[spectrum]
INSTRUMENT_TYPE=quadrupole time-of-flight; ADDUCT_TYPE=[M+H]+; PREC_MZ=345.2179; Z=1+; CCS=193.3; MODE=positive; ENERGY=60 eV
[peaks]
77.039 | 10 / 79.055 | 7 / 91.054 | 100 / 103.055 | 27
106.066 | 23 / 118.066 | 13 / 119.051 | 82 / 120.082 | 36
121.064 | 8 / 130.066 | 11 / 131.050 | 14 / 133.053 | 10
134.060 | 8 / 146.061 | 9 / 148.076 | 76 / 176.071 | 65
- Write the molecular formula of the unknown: C20H28N2O3
- Proposed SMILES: CC(NC(=O)CC1CCC(C)(C)CC1)c1ccc2c(c1)NC(=O)CO2
- Name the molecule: 2-(4,4-dimethylcyclohexyl)-N-[1-(3-oxo-3,4-dihydro-2H-1,4-benzoxazin-6-yl)ethyl]acetamide
